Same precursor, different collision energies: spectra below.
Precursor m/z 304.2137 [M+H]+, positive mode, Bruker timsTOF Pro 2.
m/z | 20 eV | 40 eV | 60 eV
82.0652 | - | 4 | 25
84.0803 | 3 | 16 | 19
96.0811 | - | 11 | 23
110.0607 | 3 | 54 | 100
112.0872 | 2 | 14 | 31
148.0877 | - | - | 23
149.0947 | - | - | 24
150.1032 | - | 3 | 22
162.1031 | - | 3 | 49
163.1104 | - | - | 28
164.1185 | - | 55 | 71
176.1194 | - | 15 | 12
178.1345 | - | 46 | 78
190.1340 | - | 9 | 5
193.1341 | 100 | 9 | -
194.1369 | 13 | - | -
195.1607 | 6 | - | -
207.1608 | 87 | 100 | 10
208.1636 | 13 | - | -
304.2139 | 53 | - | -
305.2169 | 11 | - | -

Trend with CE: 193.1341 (C11H17N2O+) dominant early, 110.0607 (C6H8NO+) dominant late.
Main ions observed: 207.1608 C11H19N4+; 193.1341 C11H17N2O+; 178.1345 C10H16N3+; 176.1194 C10H14N3+; 164.1185 C9H14N3+; 162.1031 C9H12N3+; 150.1032 C8H12N3+; 148.0877 C8H10N3+
Formula: C16H25N5O
SMILES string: Cc1nc(CN2CCCCC2c2n[nH]c(C(C)C)n2)oc1C
